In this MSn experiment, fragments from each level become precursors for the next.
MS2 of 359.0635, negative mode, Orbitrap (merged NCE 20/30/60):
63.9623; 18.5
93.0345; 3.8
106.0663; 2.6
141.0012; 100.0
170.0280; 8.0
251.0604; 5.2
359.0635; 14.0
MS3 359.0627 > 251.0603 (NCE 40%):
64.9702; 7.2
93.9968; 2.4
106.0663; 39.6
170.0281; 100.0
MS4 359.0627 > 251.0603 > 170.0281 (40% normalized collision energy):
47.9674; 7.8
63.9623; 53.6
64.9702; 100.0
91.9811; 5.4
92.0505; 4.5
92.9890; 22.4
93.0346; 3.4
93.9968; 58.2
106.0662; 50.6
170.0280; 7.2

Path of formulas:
C13H13F2N4O4S- -(C3H2F2O2)-> C10H11N4O2S- -(C3H3N3)-> C7H8NO2S-
{"adduct": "[M-H]-", "formula": "C13H14F2N4O4S", "smiles": "CN(Cc1ncnn1CC(F)F)S(=O)(=O)c1ccc(C(=O)O)cc1"}
